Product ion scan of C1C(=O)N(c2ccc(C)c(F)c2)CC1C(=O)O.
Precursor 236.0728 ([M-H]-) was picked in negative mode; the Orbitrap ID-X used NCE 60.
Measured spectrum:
data = [
    (124.056, 100, "C7H7FN-"),
    (99.008, 34, "C4H3O3-"),
    (55.018, 25, "C3H3O-"),
    (67.018, 22, "C4H3O-"),
    (41.998, 12, "CNO-"),
    (104.050, 10, "C7H6N-"),
    (44.998, 9, "CHO2-"),
    (103.042, 3, "C7H5N-"),
    (102.034, 3, "C7H4N-")
]
